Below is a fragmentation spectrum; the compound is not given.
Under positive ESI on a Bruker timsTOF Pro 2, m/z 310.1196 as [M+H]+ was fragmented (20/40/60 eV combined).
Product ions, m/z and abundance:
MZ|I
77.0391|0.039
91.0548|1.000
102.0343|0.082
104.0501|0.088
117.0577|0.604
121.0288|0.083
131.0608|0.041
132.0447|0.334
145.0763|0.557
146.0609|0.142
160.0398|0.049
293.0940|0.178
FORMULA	C17H15N3O3
SMILES	c1cccc(C(N)=O)c1OCc1nc(Cc2ccccc2)no1
